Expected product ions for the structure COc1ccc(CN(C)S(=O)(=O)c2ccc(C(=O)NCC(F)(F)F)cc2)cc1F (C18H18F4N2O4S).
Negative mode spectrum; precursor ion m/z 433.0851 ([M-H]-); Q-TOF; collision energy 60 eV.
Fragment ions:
mz Intensity
201.0410 0.60
181.0344 0.22
178.0313 0.70
170.0284 0.93
158.0248 0.52
149.0283 0.25
139.9939 0.25
133.0329 0.18
130.0297 0.49
106.0666 0.31
103.9961 1.00
76.0012 0.50
CCS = 190.5
